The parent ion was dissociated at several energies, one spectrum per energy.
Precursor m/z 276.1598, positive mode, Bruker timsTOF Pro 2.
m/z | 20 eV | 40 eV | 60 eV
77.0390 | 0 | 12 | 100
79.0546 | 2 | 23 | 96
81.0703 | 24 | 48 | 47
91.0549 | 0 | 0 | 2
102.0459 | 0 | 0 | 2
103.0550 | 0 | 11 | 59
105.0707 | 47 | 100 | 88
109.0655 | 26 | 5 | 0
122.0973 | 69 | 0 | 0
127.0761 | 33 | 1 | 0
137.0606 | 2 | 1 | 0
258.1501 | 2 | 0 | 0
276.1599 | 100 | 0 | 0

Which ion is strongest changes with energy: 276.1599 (C16H22NO3+) at the low end, 77.0390 (C6H5+) at the high end.
ADDUCT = [M+H]+
FRAGMENTS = 127.0761 C7H11O2+; 122.0973 C8H12N+; 109.0655 C7H9O+; 105.0707 C8H9+; 103.0550 C8H7+; 81.0703 C6H9+; 79.0546 C6H7+; 77.0390 C6H5+
FORMULA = C16H21NO3
NAME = (1r,4r)-4-[(2-phenylethyl)carbamoyl]cyclohexane-1-carboxylic acid
SMILES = O=C(O)C1CCC(C(=O)NCCc2ccccc2)CC1
